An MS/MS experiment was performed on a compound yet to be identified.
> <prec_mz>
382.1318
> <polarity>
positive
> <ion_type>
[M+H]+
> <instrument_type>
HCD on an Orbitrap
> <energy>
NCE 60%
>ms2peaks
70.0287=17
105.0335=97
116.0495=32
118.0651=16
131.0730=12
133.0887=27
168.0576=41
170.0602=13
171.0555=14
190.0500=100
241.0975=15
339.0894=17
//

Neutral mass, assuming [M+H]+: 382.1318 - 1.0073 = 381.1245 Da.
Of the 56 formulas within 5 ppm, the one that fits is C21H20ClN3O2 (+0.3 ppm, RDBE 13).
Going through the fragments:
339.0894 C19H16ClN2O2+, loss of C2H5N
168.0576 C9H11ClN+, loss of C12H10N2O2
133.0887 C9H11N+, loss of C12H10ClN2O2
116.0495 C8H6N+, loss of C13H15ClN2O2
70.0287 C3H4NO+, loss of C18H17ClN2O
Identified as 1-(5-chloro-2-methylphenyl)-4-[(5-phenyl-3-isoxazolyl)carbonyl]piperazine (C21H20ClN3O2); SMILES: Cc1ccc(Cl)cc1N1CCN(C(=O)c2cc(-c3ccccc3)on2)CC1
